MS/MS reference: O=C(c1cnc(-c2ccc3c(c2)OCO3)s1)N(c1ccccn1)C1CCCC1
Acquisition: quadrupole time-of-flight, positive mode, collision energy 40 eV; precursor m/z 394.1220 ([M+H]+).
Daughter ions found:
121.0398   6 C6H5N2O+ / 135.0556   7 C7H7N2O+ / 148.0301   9 / 165.0009   7 / 176.0170   6 C9H6NOS+ / 179.0277   100 / 206.0274   36 C10H8NO2S+ / 231.0230   4
Ion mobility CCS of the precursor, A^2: 197.1
